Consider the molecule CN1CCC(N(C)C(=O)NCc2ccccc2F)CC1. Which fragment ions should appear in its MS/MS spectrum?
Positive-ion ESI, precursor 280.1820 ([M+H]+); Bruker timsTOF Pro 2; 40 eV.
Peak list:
[70.0660, 4];[96.0813, 3];[98.0970, 100];
[109.0457, 4];[129.1395, 7]
CCS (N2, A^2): 165.3
